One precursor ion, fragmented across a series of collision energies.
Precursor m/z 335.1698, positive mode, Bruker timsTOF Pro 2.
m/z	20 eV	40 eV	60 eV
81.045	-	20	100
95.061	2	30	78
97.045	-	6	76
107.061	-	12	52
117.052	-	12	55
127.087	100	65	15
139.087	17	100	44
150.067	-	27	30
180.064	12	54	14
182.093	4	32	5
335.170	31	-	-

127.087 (C6H11N2O+) rules the low-energy spectrum, and 81.045 (C4H5N2+) rules the high-energy one.
Question: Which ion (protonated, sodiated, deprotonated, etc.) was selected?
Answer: [M+H]+
Question: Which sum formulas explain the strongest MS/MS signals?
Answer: 182.093 C8H12N3O2+; 180.064 C7H9F3NO+; 150.067 C7H8N3O+; 127.087 C6H11N2O+; 117.052 C6H7F2+; 107.061 C6H7N2+; 97.045 C6H6F+; 95.061 C5H7N2+
Question: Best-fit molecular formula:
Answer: C14H21F3N4O2
Question: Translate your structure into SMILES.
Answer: COCCn1cc(CNC(=O)N2CCCC(C(F)(F)F)C2)cn1
